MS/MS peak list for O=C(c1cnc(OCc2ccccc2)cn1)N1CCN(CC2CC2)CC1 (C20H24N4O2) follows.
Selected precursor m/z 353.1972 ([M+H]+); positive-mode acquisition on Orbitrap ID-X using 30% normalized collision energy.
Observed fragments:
STRONG (over 30%): 55.0540 [C4H7+] / 91.0539 [C7H7+] / 256.1079 [C14H14N3O2+] / 299.1504 [C16H19N4O2+] | MEDIUM (5 to 30%): 241.1335 / 282.1240 [C16H16N3O2+] / 310.1552 [C18H20N3O2+] / 353.1967 [C20H25N4O2+] | WEAK (up to 5%): 85.0758 [C4H9N2+] / 96.0803 [C6H10N+] / 98.0959 [C6H12N+] / 139.1226 [C8H15N2+] / 213.0660 [C12H9N2O2+] / 281.1403 [C16H17N4O+] / 311.1512 [C17H19N4O2+]
